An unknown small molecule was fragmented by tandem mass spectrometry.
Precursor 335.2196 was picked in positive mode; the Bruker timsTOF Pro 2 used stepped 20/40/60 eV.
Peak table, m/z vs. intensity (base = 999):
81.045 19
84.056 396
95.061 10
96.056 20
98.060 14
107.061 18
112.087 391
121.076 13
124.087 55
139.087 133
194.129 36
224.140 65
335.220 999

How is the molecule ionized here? [M+H]+
Molecular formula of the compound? C16H26N6O2
Groups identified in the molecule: methoxy, secondary amine, pyrazole
Best-matching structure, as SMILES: CCn1nnc(C)c1CNC1CCOC1c1cnn(CCOC)c1
